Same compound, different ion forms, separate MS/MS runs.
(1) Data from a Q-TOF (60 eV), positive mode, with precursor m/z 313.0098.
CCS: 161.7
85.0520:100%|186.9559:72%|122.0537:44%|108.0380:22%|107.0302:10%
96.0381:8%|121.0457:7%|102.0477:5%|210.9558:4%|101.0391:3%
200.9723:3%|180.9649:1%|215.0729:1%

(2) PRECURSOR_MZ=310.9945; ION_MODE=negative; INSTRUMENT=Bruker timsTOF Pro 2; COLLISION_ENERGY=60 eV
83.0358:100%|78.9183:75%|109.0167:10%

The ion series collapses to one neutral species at 312.0025 from 313.0098 as [M+H]+; 312.0018 from 310.9945 as [M-H]-.
Q: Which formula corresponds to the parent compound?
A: C11H10BrFN4O
Q: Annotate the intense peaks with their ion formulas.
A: from the [M+H]+ precursor, 186.9559 C7H5BrF+, 122.0537 C8H7F+, 108.0380 C7H5F+, 107.0302 C7H4F+, 85.0520 C2H5N4+
Q: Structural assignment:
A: O=C(CCc1ccc(Br)cc1F)Nc1nnc[nH]1
